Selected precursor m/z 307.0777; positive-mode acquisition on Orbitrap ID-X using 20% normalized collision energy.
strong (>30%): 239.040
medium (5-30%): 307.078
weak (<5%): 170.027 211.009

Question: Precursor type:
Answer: [M+H]+
Question: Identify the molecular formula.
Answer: C14H15ClN4S
Question: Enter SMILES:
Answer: Cc1cc(Cl)cc2sc(NCCCn3ccnc3)nc12
